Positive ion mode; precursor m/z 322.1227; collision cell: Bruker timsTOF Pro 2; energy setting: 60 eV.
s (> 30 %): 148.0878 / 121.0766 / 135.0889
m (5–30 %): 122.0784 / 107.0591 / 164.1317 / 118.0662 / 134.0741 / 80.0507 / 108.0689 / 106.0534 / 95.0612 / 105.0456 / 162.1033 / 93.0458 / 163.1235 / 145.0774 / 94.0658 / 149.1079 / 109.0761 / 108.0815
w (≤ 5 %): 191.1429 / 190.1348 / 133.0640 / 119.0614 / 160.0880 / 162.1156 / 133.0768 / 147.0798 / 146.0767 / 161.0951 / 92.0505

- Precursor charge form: [M+H]+
- Formula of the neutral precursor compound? C15H19N3O3S
- Structure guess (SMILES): c1(S(=O)(=O)Nc2cnc(N3CCCCC3)c(C)c2)ccoc1
